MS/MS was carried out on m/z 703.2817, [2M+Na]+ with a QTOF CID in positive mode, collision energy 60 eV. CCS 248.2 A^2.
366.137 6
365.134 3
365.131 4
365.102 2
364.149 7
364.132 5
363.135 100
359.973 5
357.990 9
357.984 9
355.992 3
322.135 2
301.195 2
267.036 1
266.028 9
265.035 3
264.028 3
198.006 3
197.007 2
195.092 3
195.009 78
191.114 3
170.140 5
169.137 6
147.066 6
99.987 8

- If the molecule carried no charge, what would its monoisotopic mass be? 340.1457
- Which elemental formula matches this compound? C16H24N2O4S
- Give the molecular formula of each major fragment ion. 363.135 C16H24N2NaO4S+, 195.009 C7H8NaO3S+, 170.140 C9H18N2O+
- In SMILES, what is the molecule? CC1CCN(C(=O)NCCOc2ccc(S(C)(=O)=O)cc2)CC1
